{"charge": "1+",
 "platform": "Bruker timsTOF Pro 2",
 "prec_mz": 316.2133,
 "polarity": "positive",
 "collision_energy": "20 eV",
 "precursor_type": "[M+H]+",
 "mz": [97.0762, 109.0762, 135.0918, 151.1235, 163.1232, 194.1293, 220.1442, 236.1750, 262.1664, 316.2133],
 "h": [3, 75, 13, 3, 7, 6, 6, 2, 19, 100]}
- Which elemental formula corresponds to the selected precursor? C17H26N5O+
- Write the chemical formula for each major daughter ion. 262.1664 C13H20N5O+, 220.1442 C12H18N3O+, 194.1293 C10H16N3O+, 163.1232 C10H15N2+, 151.1235 C9H15N2+, 135.0918 C8H11N2+, 109.0762 C6H9N2+
- What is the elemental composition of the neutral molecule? C17H25N5O
- Note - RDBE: 8
- Structure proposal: Cc1c(CNC2CCOC2c2cnn(CC3CC3)c2)cnn1C
